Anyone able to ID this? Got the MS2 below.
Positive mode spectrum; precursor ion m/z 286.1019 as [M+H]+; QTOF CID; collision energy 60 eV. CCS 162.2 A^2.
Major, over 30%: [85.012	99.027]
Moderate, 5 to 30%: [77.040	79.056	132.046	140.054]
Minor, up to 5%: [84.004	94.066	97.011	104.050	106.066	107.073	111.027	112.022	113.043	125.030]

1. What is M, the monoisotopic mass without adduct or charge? 285.0936
2. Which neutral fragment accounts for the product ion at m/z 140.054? C8H6N2O
3. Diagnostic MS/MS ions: 77.040 = phenyl
4. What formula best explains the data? C15H15N3OS
5. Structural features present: benzene ring, thiazole
6. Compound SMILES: CC(C)c1csc(Cn2ncc3ccccc3c2=O)n1
